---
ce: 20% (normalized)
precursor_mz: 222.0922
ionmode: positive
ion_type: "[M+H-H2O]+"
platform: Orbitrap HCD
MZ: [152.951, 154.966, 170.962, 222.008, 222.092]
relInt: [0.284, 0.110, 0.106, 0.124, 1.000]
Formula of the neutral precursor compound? C12H14FNO3.
